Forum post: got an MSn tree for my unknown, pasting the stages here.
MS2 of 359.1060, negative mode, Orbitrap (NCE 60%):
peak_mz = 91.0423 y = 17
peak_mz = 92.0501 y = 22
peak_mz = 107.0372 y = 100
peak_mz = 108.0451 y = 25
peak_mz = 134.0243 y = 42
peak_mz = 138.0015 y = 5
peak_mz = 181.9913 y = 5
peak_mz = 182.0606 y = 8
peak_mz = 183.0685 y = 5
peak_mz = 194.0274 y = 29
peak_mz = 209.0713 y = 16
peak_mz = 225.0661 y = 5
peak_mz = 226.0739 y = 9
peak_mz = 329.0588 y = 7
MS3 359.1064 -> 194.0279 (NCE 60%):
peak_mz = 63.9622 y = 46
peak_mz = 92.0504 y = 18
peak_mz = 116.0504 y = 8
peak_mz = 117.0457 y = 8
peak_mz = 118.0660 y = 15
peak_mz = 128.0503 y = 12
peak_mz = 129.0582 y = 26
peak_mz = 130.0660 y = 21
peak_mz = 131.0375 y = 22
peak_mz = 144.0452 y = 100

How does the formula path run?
C18H19N2O4S- -(C9H11NO2)-> C9H8NO2S-
adduct	[M-H]-
formula	C18H20N2O4S
smiles	CCOc1ccccc1NC(=O)c1ccccc1NS(=O)(=O)C1CC1
